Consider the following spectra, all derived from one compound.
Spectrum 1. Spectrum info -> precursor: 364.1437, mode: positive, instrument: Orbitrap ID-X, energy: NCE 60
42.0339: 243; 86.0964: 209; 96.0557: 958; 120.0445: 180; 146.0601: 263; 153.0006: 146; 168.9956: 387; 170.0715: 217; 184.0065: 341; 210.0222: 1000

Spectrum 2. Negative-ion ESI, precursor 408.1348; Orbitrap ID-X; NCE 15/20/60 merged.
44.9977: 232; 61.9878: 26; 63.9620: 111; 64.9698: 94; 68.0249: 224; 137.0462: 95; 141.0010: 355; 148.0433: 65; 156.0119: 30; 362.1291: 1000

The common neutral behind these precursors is 363.1364 from 364.1437 as [M+H]+, 363.1366 from 408.1348 as [M+HCOO]-.
From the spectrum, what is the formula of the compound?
C16H21N5O3S
Write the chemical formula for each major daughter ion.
from the [M+H]+ precursor, 210.0222 C9H8NO3S+; 184.0065 C7H6NO3S+; 168.9956 C7H5O3S+; 146.0601 C9H8NO+; 96.0557 C4H6N3+
Which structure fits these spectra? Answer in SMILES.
O=C(NCCn1cncn1)c1ccccc1S(=O)(=O)N1CCCCC1
